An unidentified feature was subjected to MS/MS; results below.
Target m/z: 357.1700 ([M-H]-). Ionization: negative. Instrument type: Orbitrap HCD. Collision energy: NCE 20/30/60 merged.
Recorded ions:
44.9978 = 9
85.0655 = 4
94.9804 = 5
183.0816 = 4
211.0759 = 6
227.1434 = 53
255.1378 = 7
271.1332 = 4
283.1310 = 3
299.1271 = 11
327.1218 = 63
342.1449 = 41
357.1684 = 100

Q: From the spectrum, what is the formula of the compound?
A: C21H26O5
Q: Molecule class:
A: Diarylheptanoids / Cyclic diarylheptanoids
Q: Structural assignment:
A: COc1c2cc(c(O)c1OC)CCCCC(O)CCc1ccc(O)c-2c1
Q: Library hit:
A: Myricanol
